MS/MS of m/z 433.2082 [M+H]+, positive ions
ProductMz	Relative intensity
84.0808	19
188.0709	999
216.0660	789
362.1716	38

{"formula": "C21H28N4O6", "precursor_ion": "C21H29N4O6+", "name": "D-Ala-Lys-AMCA", "smiles": "Cc1c(CC(=O)NCCCCC(NC(=O)C(C)N)C(=O)O)c(=O)oc2cc(N)ccc12", "instrument": "Orbitrap ID-X", "collision_energy": "NCE 30"}
